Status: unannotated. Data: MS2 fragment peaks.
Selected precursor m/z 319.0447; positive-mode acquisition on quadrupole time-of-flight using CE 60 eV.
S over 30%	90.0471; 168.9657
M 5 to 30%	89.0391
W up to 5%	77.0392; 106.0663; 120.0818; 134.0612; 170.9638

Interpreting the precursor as [M+H]+ gives M = 319.0447 - 1.0073, i.e. 318.0374 Da.
Elemental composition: C15H15BrN2O, +2.0 ppm, RDBE 9.
Fragments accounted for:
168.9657 C7H6Br+, loss of C8H10N2O
106.0663 C7H8N+, loss of C8H8BrNO
90.0471 C7H6+, loss of C8H10BrN2O
89.0391 C7H5+, loss of C8H11BrN2O
These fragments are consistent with 4-{[(3-bromophenyl)methyl]amino}-2-methylbenzamide, C15H15BrN2O (Cc1cc(NCc2cccc(Br)c2)ccc1C(N)=O).
